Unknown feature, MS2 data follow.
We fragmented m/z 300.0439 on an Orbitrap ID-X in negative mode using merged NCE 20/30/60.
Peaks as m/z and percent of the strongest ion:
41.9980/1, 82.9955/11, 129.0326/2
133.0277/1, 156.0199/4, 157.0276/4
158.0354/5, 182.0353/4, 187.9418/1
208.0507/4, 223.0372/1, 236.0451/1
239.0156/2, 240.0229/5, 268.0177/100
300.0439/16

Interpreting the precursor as [M-H]- gives M = 300.0439 + 1.0073, i.e. 301.0512 Da.
Within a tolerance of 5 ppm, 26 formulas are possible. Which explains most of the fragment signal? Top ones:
C14H11N3O3S -3.1 ppm, 96%
C14H8F5NO -4.7 ppm, 85%
C9H14F2NO6P -5.0 ppm, 76%
m/z 82.9955 -> C4H3S- (from C14H11N3O3S); no match within C14H8F5NO.
The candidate C14H11N3O3S wins on explained fragment intensity; error -3.1 ppm, RDBE 11.
Identify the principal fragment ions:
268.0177 C13H6N3O2S-, loss of methanol (CH4O)
240.0229 C12H6N3OS-, loss of C2H4O2
158.0354 C8H4N3O-, loss of C6H6O2S
157.0276 C8H3N3O-, loss of C6H7O2S
82.9955 C4H3S-, loss of C10H7N3O3
Answer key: nocodazole (C14H11N3O3S); SMILES c1(NC(=O)OC)nc2ccc(C(=O)c3cccs3)cc2[nH]1
